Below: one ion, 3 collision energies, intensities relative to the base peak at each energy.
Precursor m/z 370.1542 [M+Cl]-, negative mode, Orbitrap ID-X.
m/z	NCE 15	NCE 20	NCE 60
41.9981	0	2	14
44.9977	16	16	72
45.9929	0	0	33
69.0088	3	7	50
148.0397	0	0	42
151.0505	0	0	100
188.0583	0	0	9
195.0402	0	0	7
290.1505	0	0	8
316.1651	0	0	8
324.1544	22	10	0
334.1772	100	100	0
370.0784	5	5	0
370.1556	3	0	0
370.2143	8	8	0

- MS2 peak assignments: 334.1772 C17H24N3O4-; 45.9929 NO2-; 41.9981 CNO-
- What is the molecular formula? C17H25N3O4
- Output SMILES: Cc1c(NC(=O)C(C)N2CCCC(C(C)O)C2)cccc1[N+](=O)[O-]
